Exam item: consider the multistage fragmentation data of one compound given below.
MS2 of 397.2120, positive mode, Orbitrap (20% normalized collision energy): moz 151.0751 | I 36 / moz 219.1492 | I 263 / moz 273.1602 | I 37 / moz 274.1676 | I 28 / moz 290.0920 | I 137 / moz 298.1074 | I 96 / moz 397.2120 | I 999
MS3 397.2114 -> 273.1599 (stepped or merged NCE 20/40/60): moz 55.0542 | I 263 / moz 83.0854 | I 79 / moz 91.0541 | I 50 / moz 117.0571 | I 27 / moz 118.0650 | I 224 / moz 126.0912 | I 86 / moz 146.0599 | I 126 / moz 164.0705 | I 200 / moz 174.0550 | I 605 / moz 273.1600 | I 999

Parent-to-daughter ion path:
C23H29N2O4+ -(C7H8O2)-> C16H21N2O2+
- In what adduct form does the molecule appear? [M+H]+
- Chemical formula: C23H28N2O4
- Molecular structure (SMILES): COc1ccccc1OC(C)C(=O)Nc1cccc(C(=O)N2CCC(C)CC2)c1
